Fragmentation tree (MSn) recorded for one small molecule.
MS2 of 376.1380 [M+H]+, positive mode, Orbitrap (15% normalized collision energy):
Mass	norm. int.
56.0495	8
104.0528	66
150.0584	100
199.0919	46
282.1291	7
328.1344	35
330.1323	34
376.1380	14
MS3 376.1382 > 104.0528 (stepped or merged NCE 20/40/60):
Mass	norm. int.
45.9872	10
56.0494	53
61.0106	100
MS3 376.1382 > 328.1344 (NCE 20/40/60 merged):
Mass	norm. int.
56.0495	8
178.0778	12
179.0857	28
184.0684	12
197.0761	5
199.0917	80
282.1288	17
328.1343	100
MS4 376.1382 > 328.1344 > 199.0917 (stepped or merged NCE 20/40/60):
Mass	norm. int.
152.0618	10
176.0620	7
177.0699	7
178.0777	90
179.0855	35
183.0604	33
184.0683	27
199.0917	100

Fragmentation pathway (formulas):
C20H23FNO3S+ -(C16H13FO3)-> C4H10NS+
C20H23FNO3S+ -(CH4S)-> C19H19FNO3+ -(C5H7NO3)-> C14H12F+
FORMULA: C20H22FNO3S
SMILES: CSCCC(NC(=O)C(C)c1ccc(-c2ccccc2)c(F)c1)C(=O)O
